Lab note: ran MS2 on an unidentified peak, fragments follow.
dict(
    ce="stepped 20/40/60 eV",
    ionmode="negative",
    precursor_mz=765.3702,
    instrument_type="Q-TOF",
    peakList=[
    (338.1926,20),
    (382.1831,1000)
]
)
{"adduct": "[2M-H]-", "precursor_ion": "C46H51F2N2O6-", "formula": "C23H26FNO3", "rdbe": "11", "smiles": "C(=O)(O)c1ccccc1CC1CCN(C(=O)C(C)(C)c2ccc(F)cc2)CC1"}
